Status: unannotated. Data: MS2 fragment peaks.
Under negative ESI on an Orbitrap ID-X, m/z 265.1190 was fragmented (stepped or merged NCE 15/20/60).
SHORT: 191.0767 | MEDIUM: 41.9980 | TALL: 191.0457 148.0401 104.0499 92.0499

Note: [M-H]- assumed; M = 265.1190 + 1.0073 = 266.1263 Da.
Neutral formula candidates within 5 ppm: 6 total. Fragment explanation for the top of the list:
C11H20F2N2OS -0.6 ppm, 50%
C13H18N2O4 -1.4 ppm, 99%
C7H19N6O3P +2.4 ppm, 82%
Given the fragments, C13H18N2O4 is the most plausible formula (-1.4 ppm; RDBE 6).
Working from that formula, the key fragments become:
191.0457 C9H7N2O3-, loss of C4H10O
148.0401 C8H6NO2-, loss of C5H11NO2
104.0499 C7H6N-, loss of C6H11NO4
92.0499 C6H6N-, loss of C7H11NO4
41.9980 CNO-, loss of C12H17NO3; cyanate
Record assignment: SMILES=CC(C)(C)OC(=O)NC(Cc1ccncc1)C(=O)O; formula=C13H18N2O4
